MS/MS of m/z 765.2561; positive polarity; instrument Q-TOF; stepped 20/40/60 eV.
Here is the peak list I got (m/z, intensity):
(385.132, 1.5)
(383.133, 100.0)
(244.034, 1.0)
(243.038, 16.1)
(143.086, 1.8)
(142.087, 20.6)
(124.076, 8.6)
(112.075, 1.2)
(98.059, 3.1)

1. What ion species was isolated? [2M+H]+
2. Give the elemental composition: C17H17F3N4O3
3. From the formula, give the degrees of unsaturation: 10
4. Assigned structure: O=C(c1ccc2[nH]c(=O)n(CC(F)(F)F)c2c1)N1CC(N2CCCC2=O)C1
